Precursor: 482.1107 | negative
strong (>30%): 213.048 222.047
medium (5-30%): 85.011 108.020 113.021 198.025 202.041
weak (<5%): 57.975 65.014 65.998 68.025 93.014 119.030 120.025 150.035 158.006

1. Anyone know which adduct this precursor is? [M+HCOO]-
2. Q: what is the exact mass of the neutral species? 437.1122
3. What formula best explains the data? C22H17F2N5OS
4. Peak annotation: 113.021 C6H3F2-, 108.020 C4H2N3O-
5. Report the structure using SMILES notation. CC(c1nc(-c2ccc(C#N)cc2)cs1)C(O)(Cn1cncn1)c1cc(F)ccc1F
6. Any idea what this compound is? Isavuconazole
7. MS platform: Orbitrap ID-X
8. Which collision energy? NCE 15/20/60 merged
